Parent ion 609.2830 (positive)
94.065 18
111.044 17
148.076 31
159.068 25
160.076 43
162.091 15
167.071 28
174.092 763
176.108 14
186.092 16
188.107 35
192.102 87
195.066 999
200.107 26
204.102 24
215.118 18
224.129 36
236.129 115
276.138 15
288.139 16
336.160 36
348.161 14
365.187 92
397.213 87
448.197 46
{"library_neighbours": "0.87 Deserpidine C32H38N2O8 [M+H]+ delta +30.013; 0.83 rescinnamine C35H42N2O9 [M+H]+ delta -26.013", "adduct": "[M+H]+", "candidate_formulas": "C36H39F3O5 (+1.3 ppm), C28H46F2N2O6S2 (-1.3 ppm), C33H46ClFO5S (+3.1 ppm), C33H40N2O9 (+3.9 ppm), C26H49Cl2F3N4S2 (+4.8 ppm); 275 CHNOPSFCl formulas within 5 ppm", "formula": "C33H40N2O9", "class": "Yohimbine alkaloids", "smiles": "COC(=O)C1C2CC3c4[nH]c5cc(OC)ccc5c4CCN3CC2CC(OC(=O)c2cc(OC)c(OC)c(OC)c2)C1OC", "name": "reserpine", "main_family": "Apocynaceae", "instrument": "Orbitrap ID-X", "collision_energy": "NCE 45"}
